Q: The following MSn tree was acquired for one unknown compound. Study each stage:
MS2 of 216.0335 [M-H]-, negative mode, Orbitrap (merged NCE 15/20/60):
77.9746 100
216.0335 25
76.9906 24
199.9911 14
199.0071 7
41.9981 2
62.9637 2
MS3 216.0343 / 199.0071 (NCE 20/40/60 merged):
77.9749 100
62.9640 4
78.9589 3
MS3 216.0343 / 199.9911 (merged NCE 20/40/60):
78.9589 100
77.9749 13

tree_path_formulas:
C7H8FN3O2P-, minus H3N gives C7H5FN2O2P-
FORMULA: C7H9FN3O2P
NAME: Flurofamide
SMILES: NP(N)(=O)NC(=O)c1ccc(F)cc1
